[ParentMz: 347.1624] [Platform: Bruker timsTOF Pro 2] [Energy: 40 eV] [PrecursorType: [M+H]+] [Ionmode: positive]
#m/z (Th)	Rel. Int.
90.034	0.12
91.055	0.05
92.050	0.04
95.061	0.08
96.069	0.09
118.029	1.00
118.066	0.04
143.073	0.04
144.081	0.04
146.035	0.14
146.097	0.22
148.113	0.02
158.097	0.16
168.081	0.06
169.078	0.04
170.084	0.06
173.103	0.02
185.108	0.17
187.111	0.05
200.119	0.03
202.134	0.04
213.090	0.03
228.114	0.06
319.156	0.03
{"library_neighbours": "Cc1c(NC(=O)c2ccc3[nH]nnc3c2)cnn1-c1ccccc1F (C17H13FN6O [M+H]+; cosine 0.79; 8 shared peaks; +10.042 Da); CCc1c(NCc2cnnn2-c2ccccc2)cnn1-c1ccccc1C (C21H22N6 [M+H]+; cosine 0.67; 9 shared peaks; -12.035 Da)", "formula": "C19H18N6O", "smiles": "CCc1c(NC(=O)c2ccc3[nH]nnc3c2)cnn1-c1ccccc1C"}
